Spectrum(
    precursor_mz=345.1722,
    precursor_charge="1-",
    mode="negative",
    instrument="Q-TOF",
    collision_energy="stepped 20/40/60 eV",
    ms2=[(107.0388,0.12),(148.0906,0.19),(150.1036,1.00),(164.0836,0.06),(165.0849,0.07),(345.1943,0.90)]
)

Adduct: [M-H]-
Neutral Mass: 346.1805
Candidate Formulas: C10H27FN6O4S (-1.1 ppm), C18H23FN4O2 (-3.0 ppm), C12H29Cl2FN6 (-5.8 ppm), C18H26N4OS (-9.4 ppm); 45 CHNOPSFCl formulas within 10 ppm
Formula: C18H23FN4O2
Fragments: 165.0849 C9H10FN2-; 150.1036 C8H12N3-
Smiles: COC(CNC(=O)N1CCC(c2c[nH]cn2)CC1)c1ccc(F)cc1
